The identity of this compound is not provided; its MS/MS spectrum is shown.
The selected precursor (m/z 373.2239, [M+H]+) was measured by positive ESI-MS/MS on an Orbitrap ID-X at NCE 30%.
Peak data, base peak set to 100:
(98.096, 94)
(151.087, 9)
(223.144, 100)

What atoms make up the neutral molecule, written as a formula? C20H28N4O3. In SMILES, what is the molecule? CN1CC(C(=O)N2CCC(COc3cc(C4CCC4)ncn3)CC2)CC1=O.
